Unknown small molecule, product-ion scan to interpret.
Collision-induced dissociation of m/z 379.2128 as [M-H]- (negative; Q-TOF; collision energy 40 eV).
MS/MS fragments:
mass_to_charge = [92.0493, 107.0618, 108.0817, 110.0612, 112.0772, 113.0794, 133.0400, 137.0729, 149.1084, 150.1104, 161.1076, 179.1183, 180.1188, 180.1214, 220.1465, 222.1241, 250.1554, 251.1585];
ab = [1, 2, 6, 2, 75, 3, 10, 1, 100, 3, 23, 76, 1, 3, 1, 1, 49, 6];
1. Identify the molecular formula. C22H28N4O2
2. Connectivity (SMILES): CCN(Cc1ccc2[nH]ccc2c1)C(=O)C1CCOC1c1cnn(C(C)C)c1
3. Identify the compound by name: (2S,3S)-N-ethyl-N-[(1H-indol-5-yl)methyl]-2-[1-(propan-2-yl)-1H-pyrazol-4-yl]oxolane-3-carboxamide
